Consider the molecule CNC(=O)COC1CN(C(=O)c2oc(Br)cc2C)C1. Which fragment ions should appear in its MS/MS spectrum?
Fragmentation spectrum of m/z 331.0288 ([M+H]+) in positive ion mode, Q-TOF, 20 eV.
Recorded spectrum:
strong (>30%): 331.0293 186.9394 171.0770
medium (5-30%): 128.0708 241.9817 72.0448 146.0817 215.9661 259.9922
Ion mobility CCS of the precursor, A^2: 163.6
